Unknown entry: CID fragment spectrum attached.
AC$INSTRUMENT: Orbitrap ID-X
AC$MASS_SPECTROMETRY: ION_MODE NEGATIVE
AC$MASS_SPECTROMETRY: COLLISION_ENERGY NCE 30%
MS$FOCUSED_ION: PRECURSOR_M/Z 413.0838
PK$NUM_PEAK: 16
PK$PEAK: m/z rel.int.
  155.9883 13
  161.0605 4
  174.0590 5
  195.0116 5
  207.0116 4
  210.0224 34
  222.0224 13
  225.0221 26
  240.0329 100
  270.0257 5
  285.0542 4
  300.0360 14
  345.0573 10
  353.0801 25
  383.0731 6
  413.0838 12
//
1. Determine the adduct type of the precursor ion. [M-H]-
2. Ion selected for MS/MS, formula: C17H21N2O6S2-
3. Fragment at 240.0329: C10H10NO4S-
4. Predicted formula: C17H22N2O6S2
5. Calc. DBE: 8
6. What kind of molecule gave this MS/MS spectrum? Benzene and substituted derivatives
7. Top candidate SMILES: CC1(C)SCCN(S(=O)(=O)c2ccc(OCC#CCO)cc2)C1C(=O)NO
8. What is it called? Apratastat
